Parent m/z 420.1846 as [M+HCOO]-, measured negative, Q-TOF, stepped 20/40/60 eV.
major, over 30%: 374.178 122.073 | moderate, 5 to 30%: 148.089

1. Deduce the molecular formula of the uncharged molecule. C19H23F2N5O
2. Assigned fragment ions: 374.178 C19H22F2N5O-; 122.073 C6H8N3-
3. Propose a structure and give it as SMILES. O=C(CN1CCN(c2cc(C3CC3)n[nH]2)CC1)NCc1cc(F)cc(F)c1
4. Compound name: 2-[4-(3-cyclopropyl-1H-pyrazol-5-yl)piperazin-1-yl]-N-[(3,5-difluorophenyl)methyl]acetamide
